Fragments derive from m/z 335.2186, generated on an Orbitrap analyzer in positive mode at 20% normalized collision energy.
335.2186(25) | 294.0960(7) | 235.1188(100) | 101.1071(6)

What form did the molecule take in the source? [M+H]+. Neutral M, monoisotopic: 334.2117. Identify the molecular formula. C16H26N6O2. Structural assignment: CN1CCN(C(=O)Cc2[nH]ncc2C(=O)N2CCN(C)CC2)CC1.
